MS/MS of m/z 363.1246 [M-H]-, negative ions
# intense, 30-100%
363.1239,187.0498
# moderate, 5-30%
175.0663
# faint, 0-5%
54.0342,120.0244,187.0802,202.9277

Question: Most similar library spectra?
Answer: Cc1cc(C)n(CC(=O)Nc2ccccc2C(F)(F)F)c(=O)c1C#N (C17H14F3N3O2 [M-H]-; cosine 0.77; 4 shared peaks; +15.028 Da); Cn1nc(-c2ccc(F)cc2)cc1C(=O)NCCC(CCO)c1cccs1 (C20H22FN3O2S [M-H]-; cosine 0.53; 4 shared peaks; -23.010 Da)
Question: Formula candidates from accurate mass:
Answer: C15H18ClFN8 (-2.3 ppm), C20H25FOS2 (-3.3 ppm), C20H17FN4O2 (-4.6 ppm), C11H19F2N8O2P (-4.9 ppm); 51 CHNOPSFCl formulas within 5 ppm
Question: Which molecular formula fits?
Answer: C20H17FN4O2
Question: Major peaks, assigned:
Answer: 187.0498 C10H7N2O2-, 175.0663 C10H8FN2-
Question: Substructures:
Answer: amide, lactam, benzene ring, pyrazole, aryl fluoride
Question: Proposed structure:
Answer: Cn1nc(-c2ccc(F)cc2)cc1C(=O)Nc1ccc2c(c1)C(=O)NCC2
Question: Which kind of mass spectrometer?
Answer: Orbitrap ID-X
Question: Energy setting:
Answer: 20% (normalized)
